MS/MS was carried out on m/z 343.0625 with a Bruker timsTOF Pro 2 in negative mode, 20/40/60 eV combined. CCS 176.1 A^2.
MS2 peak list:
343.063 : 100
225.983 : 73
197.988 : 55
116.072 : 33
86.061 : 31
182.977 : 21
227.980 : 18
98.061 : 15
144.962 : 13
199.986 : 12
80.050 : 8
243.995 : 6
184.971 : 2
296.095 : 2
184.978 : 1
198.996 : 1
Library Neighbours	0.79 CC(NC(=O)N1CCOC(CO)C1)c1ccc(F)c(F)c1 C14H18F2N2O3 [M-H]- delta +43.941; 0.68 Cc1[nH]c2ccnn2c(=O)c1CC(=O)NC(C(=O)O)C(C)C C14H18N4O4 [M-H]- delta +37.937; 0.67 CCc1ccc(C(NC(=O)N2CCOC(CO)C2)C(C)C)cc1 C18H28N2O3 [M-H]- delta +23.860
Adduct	[M-H]-
Formula	C15H18Cl2N2O3
Smiles	O=C(NC1CCc2c1ccc(Cl)c2Cl)N1CCOC(CO)C1
Name	N-(4,5-dichloro-2,3-dihydro-1H-inden-1-yl)-2-(hydroxymethyl)morpholine-4-carboxamide
